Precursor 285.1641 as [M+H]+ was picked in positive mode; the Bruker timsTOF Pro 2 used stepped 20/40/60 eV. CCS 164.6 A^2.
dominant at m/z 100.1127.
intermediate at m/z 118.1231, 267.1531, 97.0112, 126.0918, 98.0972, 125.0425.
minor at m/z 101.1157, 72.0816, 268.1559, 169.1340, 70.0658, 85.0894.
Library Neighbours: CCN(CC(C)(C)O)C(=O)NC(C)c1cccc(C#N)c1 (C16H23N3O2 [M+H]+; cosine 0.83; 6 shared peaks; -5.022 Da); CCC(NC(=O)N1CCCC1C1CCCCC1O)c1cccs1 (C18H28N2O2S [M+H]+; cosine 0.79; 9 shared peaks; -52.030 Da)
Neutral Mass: 284.1558
Formula: C14H24N2O2S
Precursor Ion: C14H25N2O2S+
Neutral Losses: H2O (water) to 267.1531
Rdbe: 4
Smiles: CCN(CC(C)(C)O)C(=O)NC(C)Cc1ccsc1
